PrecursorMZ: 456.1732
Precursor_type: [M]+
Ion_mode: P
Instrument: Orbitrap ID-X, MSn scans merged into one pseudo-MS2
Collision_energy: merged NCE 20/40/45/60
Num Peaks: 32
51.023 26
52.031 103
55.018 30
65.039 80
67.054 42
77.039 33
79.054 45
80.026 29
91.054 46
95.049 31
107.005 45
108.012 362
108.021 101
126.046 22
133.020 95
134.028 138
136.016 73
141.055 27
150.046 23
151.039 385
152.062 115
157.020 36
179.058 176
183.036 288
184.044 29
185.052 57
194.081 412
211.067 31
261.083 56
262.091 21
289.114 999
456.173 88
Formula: C28H27NO3P+
Groups: amide, phenol, methoxy, benzene ring
Smiles: COc1cc(C(=O)NCC[P+](c2ccccc2)(c2ccccc2)c2ccccc2)ccc1O
